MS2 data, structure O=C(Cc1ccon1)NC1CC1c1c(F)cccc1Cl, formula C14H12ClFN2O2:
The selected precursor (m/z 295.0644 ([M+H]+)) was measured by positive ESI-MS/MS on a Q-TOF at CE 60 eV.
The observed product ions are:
# intense (above 30% of base peak)
133.0456; 134.0533; 143.0065
# moderate (5-30%)
82.0299; 107.0301; 108.0368; 130.0661; 135.0499; 136.0563; 150.0727
# faint (below 5%)
103.0551; 109.0457; 116.9916; 151.0193; 167.0057; 171.0258; 186.0495
